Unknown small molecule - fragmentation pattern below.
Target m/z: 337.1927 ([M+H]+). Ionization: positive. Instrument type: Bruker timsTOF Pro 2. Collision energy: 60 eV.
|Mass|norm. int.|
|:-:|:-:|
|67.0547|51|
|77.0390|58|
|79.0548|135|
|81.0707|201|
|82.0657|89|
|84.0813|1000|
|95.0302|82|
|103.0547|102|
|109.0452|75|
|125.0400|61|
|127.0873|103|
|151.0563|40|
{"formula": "C18H25FN2O3", "smiles": "C1CCC(COc2ccc(F)cc2)N1C(=O)NC1CCC(O)CC1"}
